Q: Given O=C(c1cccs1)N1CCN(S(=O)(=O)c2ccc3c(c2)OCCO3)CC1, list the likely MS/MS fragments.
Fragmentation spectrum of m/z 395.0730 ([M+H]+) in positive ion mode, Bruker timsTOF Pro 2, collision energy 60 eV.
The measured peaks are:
82.995|0.07 C4H3S+
107.013|0.11 C6H3O2+
110.990|1.00 C5H3OS+
112.986|0.05
135.044|0.07 C8H7O2+
